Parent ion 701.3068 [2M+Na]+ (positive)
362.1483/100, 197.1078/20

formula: C19H21N3O3
groups: ester; lactam; benzene ring; pyrazole
smiles: O=C1CCC(C(=O)OCc2nn(-c3ccccc3)c3c2CCC3)CN1
instrument: Bruker timsTOF Pro 2
collision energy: stepped 20/40/60 eV
ccs: 247.9
